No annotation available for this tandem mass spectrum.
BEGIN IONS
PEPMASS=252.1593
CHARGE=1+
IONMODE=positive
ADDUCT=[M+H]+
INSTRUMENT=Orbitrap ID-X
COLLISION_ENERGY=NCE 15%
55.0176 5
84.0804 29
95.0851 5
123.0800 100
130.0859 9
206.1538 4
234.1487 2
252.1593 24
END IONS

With [M+H]+ as the ion type, we get M = 252.1593 - 1.0073 = 251.1520.
Candidate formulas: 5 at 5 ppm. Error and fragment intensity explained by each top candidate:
C14H21NO3 -0.5 ppm, 100%
C7H21N7OS -3.2 ppm, 25%
C8H22N5O2P +3.6 ppm, 31%
Top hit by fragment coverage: C14H21NO3 [-0.5 ppm, RDBE 5]
Subformula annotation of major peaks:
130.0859 C6H12NO2+, loss of C8H10O
123.0800 C8H11O+, loss of C6H11NO2
95.0851 C7H11+, loss of C7H11NO3
84.0804 C5H10N+, loss of C9H12O3
55.0176 C3H3O+, loss of C11H19NO2
Structure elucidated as O=C(NC1(C(=O)O)CCCC1)C1CC12CCCC2; its formula is C14H21NO3.
Heads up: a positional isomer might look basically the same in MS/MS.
